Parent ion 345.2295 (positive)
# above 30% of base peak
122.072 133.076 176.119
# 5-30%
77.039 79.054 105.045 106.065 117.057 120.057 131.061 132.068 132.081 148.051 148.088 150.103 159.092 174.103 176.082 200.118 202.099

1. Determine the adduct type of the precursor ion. [M+H]+
2. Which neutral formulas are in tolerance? C16H29FN4O3 (-0.4 ppm), C11H30ClFN8O (+2.1 ppm), C19H28N4O2 (+2.9 ppm), C16H32ClF3N2 (+4.7 ppm), C12H25FN10O (+7.4 ppm); 22 CHNOPSFCl formulas within 10 ppm
3. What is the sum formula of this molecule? C19H28N4O2
4. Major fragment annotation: 176.119 C10H14N3+; 133.076 C8H9N2+; 122.072 C6H8N3+
5. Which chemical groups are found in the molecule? amide; tertiary amine; pyridine; piperidine
6. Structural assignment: c1nc(NC(=O)C2CC3CCC2O3)ccc1N1CCC(N(C)C)CC1
7. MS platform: Bruker timsTOF Pro 2
8. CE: 60 eV
9. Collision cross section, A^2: 194.1
